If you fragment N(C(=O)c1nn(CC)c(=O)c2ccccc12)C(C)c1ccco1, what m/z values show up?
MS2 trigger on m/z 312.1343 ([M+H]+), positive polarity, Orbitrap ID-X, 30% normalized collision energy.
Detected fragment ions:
strong (>30%): 95.0489 [C6H7O+]
medium (5-30%): 190.0613 [C9H8N3O2+] 191.0459 218.0926 [C11H12N3O2+]
